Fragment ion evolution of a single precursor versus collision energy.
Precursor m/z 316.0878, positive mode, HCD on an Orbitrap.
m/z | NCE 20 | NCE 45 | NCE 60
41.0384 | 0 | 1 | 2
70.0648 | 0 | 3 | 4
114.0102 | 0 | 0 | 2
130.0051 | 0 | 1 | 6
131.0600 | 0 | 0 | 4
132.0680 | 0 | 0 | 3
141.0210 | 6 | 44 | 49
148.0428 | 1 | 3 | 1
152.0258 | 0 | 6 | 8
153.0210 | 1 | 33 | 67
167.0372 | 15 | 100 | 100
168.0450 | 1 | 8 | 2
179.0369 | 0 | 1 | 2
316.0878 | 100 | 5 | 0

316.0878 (C13H19ClN3O2S+) dominates at low energy and 167.0372 (C8H8ClN2+) at high energy.
How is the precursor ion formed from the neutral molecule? [M+H]+
Dominant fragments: 167.0372 C8H8ClN2+, 153.0210 C7H6ClN2+, 141.0210 C6H6ClN2+
Chemical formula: C13H18ClN3O2S
2D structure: CN(CC1CN(c2ccc(Cl)cn2)C1)S(=O)(=O)C1CC1
